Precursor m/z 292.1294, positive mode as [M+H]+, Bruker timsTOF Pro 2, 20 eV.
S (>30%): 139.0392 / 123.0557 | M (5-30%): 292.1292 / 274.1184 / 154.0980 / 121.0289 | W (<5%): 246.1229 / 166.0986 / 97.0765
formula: C14H17N3O4
groups: carboxylic acid, amide, furan, pyrazole
smiles: Cc1nn(C)cc1C(=O)N(C)Cc1cc(C(=O)O)c(C)o1
